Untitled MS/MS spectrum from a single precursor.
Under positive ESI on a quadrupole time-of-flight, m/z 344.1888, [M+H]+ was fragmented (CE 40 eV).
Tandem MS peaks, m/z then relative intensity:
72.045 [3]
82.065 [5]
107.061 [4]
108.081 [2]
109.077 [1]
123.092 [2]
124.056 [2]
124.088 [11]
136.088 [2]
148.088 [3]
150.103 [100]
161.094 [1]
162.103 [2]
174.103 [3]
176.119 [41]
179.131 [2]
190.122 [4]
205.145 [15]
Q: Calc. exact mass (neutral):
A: 343.1808
Q: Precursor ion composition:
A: C18H23FN5O+
Q: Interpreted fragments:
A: 205.145 C11H17N4+, 174.103 C10H12N3+, 82.065 C5H8N+
Q: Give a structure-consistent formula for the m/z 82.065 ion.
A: C5H8N+
Q: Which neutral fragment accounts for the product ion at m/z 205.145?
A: C7H6FNO
Q: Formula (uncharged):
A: C18H22FN5O
Q: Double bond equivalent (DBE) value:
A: 10
Q: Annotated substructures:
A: amide; tertiary amine; benzene ring; piperazine; pyrimidine; aryl fluoride
Q: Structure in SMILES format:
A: Cc1cnc(N2CCN(CC(=O)Nc3ccc(F)cc3)CC2)nc1C
